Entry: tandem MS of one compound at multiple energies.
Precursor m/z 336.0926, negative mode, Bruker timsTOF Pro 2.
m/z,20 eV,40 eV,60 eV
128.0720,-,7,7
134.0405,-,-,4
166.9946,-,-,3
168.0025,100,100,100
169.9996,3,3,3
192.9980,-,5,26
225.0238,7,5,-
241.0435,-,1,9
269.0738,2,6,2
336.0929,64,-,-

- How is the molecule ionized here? [M-H]-
- Determine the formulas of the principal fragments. 192.9980 C9H3ClFN2-, 168.0025 C8H4ClFN-
- Determine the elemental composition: C16H17ClFN3O2
- What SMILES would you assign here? Fc1ccc2[nH]c(C(=O)N3CCCCC3C(=O)NC)c(Cl)c2c1
